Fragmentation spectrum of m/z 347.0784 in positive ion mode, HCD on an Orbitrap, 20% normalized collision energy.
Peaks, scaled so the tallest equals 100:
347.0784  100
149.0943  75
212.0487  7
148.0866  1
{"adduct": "[M+H]+", "candidate_formulas": "C13H13F3N4O2S (0.0 ppm), C12H16Cl2N6O2 (-0.2 ppm), C16H7FN8O (-4.5 ppm), C10H14N6O6S (+4.5 ppm); 54 CHNOPSFCl formulas within 5 ppm", "formula": "C13H13F3N4O2S", "fragments": "212.0487 C8H10N3O2S+; 149.0943 C8H11N3+", "smiles": "O=S(=O)(Nc1cnc(CC2CC2)nc1)c1c[nH]c(C(F)(F)F)c1"}
